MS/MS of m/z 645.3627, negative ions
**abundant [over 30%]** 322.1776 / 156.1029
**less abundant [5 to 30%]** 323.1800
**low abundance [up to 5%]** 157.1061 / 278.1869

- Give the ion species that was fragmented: [2M-H]-
- Candidate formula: C16H25N3O4
- Major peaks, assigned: 322.1776 C16H24N3O4-, 156.1029 C8H14NO2-
- Structural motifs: carboxylic acid; amide; piperidine
- Proposed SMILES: CC(C)c1noc(CCC(=O)N2CCCCC2CCC(=O)O)n1
- Annotated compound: 3-(1-{3-[3-(propan-2-yl)-1,2,4-oxadiazol-5-yl]propanoyl}piperidin-2-yl)propanoic acid
- Instrument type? Bruker timsTOF Pro 2
- Energy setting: 40 eV
- Collision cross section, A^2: 253.9
